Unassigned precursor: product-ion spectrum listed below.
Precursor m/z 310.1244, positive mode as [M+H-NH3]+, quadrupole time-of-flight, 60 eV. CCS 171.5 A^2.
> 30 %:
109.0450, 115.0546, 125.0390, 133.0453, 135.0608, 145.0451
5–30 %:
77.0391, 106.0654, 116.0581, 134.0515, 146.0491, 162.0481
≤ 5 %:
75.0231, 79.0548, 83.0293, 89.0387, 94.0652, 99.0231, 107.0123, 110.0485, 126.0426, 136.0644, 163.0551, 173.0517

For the [M+H-NH3]+ case the neutral comes to 310.1244 + 16.0193 = 326.1437 Da.
Accurate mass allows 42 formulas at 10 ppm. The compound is C19H19FN2O2 (+1.9 ppm, 11 rings plus double bonds).
Peak-by-peak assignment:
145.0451 C10H6F+, loss of C9H11NO2
135.0608 C9H8F+, loss of C10H9NO2
133.0453 C9H6F+, loss of C10H11NO2
125.0390 C10H5+, loss of C9H12FNO2
115.0546 C9H7+, loss of C10H10FNO2
109.0450 C7H6F+, loss of C12H11NO2; fluorobenzyl
106.0654 C7H8N+, loss of C12H9FO2
Explained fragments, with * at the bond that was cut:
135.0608 *C1CC1c1cccc(F)c1
133.0453 *C1CC1c1cccc(F)c1
115.0546 *c1cccc(C2CC2*)c1
109.0450 *C(*)c1cccc(F)c1
Result: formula C19H19FN2O2, SMILES NC(=O)CCN(C(=O)C1CC1c1cccc(F)c1)c1ccccc1
Alternative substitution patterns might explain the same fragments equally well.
